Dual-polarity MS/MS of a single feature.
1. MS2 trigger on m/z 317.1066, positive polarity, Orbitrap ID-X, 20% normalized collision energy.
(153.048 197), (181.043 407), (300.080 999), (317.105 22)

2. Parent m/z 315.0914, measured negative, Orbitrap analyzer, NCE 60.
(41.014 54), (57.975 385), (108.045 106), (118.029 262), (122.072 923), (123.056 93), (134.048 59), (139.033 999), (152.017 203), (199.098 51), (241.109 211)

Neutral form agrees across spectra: 316.0993 from 317.1066 as [M+H]+, 316.0987 from 315.0914 as [M-H]-.
{"formula": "C15H16N4O2S", "fragments": "from the [M-H]- precursor, 152.017 C7H6NOS-, 139.033 C6H7N2S-, 118.029 C7H4NO-, 108.045 C6H6NO-, 57.975 CNS-", "smiles": "Cc1cc(C)nc(SCC(=O)Nc2oc(C)c(C)c2C#N)n1", "name": "N-(3-cyano-4,5-dimethyl-2-furyl)-2-[(4,6-dimethyl-2-pyrimidinyl)sulfanyl]acetamide"}
